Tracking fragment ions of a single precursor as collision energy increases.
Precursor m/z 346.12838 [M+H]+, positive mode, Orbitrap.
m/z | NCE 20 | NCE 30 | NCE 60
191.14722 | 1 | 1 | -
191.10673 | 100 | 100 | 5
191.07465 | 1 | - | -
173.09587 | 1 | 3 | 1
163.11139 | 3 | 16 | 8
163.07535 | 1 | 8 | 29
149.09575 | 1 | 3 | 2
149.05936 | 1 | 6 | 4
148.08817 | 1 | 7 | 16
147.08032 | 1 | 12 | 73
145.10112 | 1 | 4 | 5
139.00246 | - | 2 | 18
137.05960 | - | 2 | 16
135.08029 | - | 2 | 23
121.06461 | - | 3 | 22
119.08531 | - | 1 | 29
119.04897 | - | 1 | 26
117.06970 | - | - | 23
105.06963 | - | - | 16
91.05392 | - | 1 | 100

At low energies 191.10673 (C12H15O2+) dominates the spectrum; 91.05392 (C7H7+) does so at high energies.
{"fragments": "191.10673 C12H15O2+, 163.11139 C11H15O+, 163.07535 C10H11O2+, 148.08817 C10H12O+, 147.08032 C10H11O+, 139.00246 C6H3O4+, 137.05960 C8H9O2+, 135.08029 C9H11O+", "formula": "C18H19NO6", "smiles": "CCOc1cc2c(cc1CNC(=O)c1ccc(C(=O)O)o1)OC(C)C2"}
